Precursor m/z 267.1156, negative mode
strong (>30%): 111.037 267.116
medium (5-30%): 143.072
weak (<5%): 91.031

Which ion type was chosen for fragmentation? [M-H]-
Formulas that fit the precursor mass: C13H17FN2O3 (+2.1 ppm), C11H22FO4P (-4.1 ppm), C8H18ClFN6O (+5.3 ppm); 20 CHNOPSFCl formulas within 10 ppm
Predicted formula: C13H17FN2O3
Assign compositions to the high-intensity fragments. 143.072 C7H11O3-, 111.037 C5H4FN2-
Present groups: carboxylic acid, pyridine, aryl fluoride
Give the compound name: 3-[(3-fluoropyridin-2-yl)amino]-2-(oxan-4-yl)propanoic acid
Structure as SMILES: c1ccc(F)c(NCC(C(=O)O)C2CCOCC2)n1
Which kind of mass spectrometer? Bruker timsTOF Pro 2
Energy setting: 20 eV
CCS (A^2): 163.8
